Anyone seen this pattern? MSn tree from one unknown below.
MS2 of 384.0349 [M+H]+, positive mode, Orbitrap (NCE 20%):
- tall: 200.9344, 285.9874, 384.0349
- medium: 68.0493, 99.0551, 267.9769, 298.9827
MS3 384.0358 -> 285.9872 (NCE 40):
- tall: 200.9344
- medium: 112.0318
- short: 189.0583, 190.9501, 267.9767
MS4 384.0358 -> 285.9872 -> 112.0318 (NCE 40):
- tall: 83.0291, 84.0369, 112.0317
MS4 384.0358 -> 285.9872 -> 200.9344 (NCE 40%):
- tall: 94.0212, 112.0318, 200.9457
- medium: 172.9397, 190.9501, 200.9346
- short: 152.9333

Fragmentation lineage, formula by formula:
C15H16BrFN3O3+ -(C4H6N2O)-> C11H10BrFNO2+ -(C4H7NO)-> C7H3BrFO+
1. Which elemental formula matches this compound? C15H15BrFN3O3
2. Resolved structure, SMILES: CCc1nnc(C2CC(O)CN2C(=O)c2cc(F)cc(Br)c2)o1
